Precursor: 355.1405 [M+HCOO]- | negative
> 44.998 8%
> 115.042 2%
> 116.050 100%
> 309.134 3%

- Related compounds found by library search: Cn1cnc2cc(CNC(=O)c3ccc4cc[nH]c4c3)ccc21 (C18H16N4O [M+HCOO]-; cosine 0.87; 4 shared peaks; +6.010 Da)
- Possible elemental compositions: C14H22ClF3N2 (-0.2 ppm), C12H18F4N4O (+2.0 ppm), C17H18N4O2 (-2.2 ppm), C10H23FN6S2 (+4.3 ppm); 17 CHNOPSFCl formulas within 5 ppm
- Predicted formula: C17H18N4O2
- Key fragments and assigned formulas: 116.050 C8H6N-
- Elucidated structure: O=C(Nc1cnn(CC2CCCO2)c1)c1ccc2[nH]ccc2c1
- MS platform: Orbitrap ID-X
- Collision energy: NCE 60
